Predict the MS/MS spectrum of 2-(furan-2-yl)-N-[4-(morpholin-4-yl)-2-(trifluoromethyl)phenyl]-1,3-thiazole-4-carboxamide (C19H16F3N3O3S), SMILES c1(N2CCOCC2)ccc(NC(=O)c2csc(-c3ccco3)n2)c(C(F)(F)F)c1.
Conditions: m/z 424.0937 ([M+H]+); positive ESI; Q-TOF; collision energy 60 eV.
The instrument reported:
mz,intensity
106.0292,100
117.0569,3
122.0063,5
124.0222,11
149.0642,4
150.0014,26
152.0173,8
160.0638,4
177.0591,3
177.9967,81
179.9945,6
195.0733,3
199.0610,6
215.0439,4
215.0796,12
229.0589,31
CCS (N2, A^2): 202.2
